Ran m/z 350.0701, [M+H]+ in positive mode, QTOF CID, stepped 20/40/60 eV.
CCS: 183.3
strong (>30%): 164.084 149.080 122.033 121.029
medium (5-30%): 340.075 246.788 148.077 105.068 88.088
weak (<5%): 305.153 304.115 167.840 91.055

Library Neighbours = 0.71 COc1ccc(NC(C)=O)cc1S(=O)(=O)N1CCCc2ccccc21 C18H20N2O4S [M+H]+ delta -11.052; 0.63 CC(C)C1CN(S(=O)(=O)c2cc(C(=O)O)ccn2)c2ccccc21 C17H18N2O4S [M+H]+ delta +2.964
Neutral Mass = 349.0620
Candidate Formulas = C16H15NO6S (+2.3 ppm), C8H20ClN5O4S2 (-4.9 ppm), C8H11F4N5O6 (-4.9 ppm); 103 CHNOPSFCl formulas within 10 ppm
Formula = C16H15NO6S
Fragments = 148.077 C9H10NO+; 121.029 C7H5O2+; 105.068 C8H9+
Smiles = O=C(O)c1ccc(CCNS(=O)(=O)c2ccc3c(c2)OCO3)cc1
Name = 4-[2-(1,3-dioxaindane-5-sulfonamido)ethyl]benzoic acid
